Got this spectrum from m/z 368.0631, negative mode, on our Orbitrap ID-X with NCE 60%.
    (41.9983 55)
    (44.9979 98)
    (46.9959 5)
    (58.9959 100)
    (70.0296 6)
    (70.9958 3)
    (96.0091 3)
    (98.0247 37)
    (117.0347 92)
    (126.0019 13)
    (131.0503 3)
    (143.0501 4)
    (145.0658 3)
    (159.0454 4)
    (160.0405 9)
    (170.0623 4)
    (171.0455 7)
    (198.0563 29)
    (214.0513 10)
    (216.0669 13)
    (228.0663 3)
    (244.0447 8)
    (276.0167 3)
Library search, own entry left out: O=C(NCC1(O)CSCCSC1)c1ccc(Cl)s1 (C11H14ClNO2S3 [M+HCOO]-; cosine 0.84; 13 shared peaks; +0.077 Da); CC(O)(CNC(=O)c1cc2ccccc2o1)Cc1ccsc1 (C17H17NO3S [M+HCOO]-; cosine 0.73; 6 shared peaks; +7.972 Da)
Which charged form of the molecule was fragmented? [M+HCOO]-
If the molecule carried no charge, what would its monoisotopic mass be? 323.0650
Formula: C15H17NO3S2
Signature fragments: 41.9983 = cyanate
Unsaturation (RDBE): 8
Can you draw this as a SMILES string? O=C(NCC1(O)CSCCSC1)c1cc2ccccc2o1
